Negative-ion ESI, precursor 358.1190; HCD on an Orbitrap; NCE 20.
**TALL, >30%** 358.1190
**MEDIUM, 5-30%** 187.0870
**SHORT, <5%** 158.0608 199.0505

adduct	[M-H]-
formula	C21H17N3O3
smiles	O=C(c1c[nH]c(=O)c2ccccc12)N1CCC2(C1)C(=O)Nc1ccccc12
